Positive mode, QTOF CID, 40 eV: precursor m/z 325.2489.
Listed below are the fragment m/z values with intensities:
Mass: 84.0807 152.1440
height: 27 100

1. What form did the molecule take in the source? [M+H]+
2. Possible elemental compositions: C18H32N2O3 (+1.0 ppm), C16H34F2N2S (+1.7 ppm), C12H33N6O2P (+4.2 ppm), C18H32F4 (-7.4 ppm), C16H31F3N2O (+8.6 ppm); 12 CHNOPSFCl formulas within 10 ppm
3. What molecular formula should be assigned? C18H32N2O3
4. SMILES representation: O=C(NCCC1(O)CCOCC1)C1CCCCN1C1CCCC1
